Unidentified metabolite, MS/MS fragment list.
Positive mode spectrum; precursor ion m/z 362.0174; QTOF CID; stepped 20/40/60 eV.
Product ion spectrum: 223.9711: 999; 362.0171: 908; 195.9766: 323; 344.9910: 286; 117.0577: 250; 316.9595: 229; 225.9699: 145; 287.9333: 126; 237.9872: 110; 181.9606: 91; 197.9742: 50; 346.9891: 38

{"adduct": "[M+H]+", "neutral_mass": "361.0096", "precursor_ion": "C12H17BrN3O3S+", "formula": "C12H16BrN3O3S", "rdbe": "6", "groups": "lactam; primary amine; sulfonamide; benzene ring; aryl bromide", "smiles": "NCCCNS(=O)(=O)c1cc2c(cc1Br)CCC(=O)N2"}
